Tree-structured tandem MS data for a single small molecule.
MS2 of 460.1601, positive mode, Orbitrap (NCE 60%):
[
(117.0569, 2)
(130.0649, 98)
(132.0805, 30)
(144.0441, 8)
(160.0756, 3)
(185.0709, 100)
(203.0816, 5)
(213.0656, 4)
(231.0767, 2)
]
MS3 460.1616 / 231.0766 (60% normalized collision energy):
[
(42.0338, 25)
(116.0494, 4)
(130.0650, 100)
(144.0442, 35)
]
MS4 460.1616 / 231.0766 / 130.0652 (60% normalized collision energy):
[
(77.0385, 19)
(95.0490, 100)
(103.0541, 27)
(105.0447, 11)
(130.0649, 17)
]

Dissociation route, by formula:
C24H22N5O5+, minus C12H11N3O2 gives C12H11N2O3+, minus C3H3NO3 gives C9H8N+
Q: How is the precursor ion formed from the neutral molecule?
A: [M+H]+
Q: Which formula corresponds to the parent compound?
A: C24H21N5O5
Q: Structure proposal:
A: O=C1NC(=O)NC1(C)c1cccc(CNC(=O)CN2C(=O)Cn3c(cc4ccccc43)C2=O)c1
